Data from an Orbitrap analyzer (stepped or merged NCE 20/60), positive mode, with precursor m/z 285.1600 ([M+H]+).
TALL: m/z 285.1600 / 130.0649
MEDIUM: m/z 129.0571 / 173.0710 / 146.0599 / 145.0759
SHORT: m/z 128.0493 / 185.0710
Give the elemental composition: C17H20N2O2
Translate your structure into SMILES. O=C(NCC1(CO)CCCC1)c1ccnc2ccccc12
